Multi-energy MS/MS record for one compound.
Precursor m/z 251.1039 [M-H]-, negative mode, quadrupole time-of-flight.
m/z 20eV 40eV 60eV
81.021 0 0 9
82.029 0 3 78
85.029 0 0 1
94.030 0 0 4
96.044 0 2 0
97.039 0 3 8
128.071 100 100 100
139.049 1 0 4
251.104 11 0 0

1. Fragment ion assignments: 128.071 C6H10NO2-; 82.029 C4H4NO-
2. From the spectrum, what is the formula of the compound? C12H16N2O4
3. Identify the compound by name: 3-methyl-1-[2-(5-methyl-1,2-oxazol-3-yl)acetyl]pyrrolidine-3-carboxylic acid
4. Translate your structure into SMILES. Cc1cc(CC(=O)N2CCC(C)(C(=O)O)C2)no1
